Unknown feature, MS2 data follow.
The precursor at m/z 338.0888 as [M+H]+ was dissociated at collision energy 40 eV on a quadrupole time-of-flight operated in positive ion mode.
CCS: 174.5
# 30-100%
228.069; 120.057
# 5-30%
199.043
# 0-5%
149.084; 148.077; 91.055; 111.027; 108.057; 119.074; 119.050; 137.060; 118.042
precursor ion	C16H20NO3S2+
fragments	228.069 C10H14NO3S+; 199.043 C9H11O3S+; 149.084 C9H11NO+; 148.077 C9H10NO+; 120.057 C8H8O+
formula	C16H19NO3S2
rdbe	8
smiles	CS(=O)(=O)c1cccc(OCCN2CCc3sccc3C2)c1
